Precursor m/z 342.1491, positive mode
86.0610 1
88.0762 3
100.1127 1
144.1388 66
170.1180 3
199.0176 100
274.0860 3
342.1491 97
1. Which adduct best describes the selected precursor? [M+H]+
2. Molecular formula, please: C15H23N3O4S
3. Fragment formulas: 144.1388 C8H18NO+, 88.0762 C4H10NO+
4. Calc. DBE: 6
5. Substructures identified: sulfone, urea, pyridine
6. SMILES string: CC(C)C1CN(C(=O)Nc2ccc(S(C)(=O)=O)nc2)CCCO1
7. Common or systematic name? N-(6-methanesulfonylpyridin-3-yl)-2-(propan-2-yl)-1,4-oxazepane-4-carboxamide
8. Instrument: Bruker timsTOF Pro 2
9. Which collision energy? 20 eV
10. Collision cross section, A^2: 188.3
